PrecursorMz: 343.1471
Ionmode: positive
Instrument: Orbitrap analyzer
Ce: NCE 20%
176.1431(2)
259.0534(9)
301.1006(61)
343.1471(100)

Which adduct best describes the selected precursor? [M+H]+. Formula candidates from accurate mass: C19H22N2O2S (-1.1 ppm), C14H22F4N2OS (+2.7 ppm), C20H23O3P (+3.9 ppm); 29 CHNOPSFCl formulas within 5 ppm. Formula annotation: C19H22N2O2S. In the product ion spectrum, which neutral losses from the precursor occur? C3H6 (propene) to 301.1006. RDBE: 10. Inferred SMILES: c1cc(C(C)C)c(NC2=NS(=O)(=O)c3ccccc32)c(C(C)C)c1.
